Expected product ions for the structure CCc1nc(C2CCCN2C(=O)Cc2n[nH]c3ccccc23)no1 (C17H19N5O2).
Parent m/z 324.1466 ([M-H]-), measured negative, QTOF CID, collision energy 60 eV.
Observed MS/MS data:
strong (>30%): 97.0410 [C4H5N2O-] 131.0614 [C8H7N2-]
medium (5-30%): 68.0027 [C2N2O-] 101.0400 117.0454 [C7H5N2-]
weak (<5%): 129.0449 [C8H5N2-] 130.0530 [C8H6N2-]
